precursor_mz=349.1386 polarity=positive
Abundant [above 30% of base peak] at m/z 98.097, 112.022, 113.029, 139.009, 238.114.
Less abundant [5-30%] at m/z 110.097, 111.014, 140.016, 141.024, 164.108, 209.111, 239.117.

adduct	[M+H]+
formula	C18H21FN2O2S
fragments	141.024 C6H7NOS+, 140.016 C6H6NOS+, 113.029 C5H7NS+, 112.022 C5H6NS+, 110.097 C7H12N+, 98.097 C6H12N+
groups	amide, benzene ring, piperidine, thiazole, aryl fluoride
smiles	Cc1nc(COc2ccc(F)cc2)sc1C(=O)N1CCC(C)CC1
instrument	Bruker timsTOF Pro 2
collision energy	40 eV
ccs	188.4
